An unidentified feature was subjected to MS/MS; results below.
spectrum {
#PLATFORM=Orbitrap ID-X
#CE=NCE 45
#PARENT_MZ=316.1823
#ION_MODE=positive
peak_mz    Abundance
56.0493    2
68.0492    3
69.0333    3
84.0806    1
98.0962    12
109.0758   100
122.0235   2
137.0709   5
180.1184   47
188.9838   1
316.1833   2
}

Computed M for [M+H]+: 316.1823 - 1.0073 = 315.1750
Formula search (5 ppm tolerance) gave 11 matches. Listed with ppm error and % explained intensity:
C18H22FN3O +1.1 ppm, 98%
C15H23F2N3O2 -2.6 ppm, 99%
C21H21N3 +4.7 ppm, 67%
Fragments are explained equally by C18H22FN3O and C15H23F2N3O2; identified formula C18H22FN3O (+1.1 ppm, RDBE 9).
Annotated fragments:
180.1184 C11H15FN+, loss of C7H8N2O
137.0709 C7H9N2O+, loss of C11H14FN
109.0758 C6H9N2+, loss of C12H14FNO
98.0962 C6H12N+, loss of C12H11FN2O
69.0333 C4H5O+, loss of C14H18FN3
Fragment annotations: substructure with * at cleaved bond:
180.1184 *N1CCC(c2ccccc2F)CC1
137.0709 *C(=O)Cc1c(C)n[nH]c1C
109.0758 *Cc1c(C)n[nH]c1C
Formula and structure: C18H22FN3O; Cc1n[nH]c(C)c1CC(=O)N1CCC(c2ccccc2F)CC1
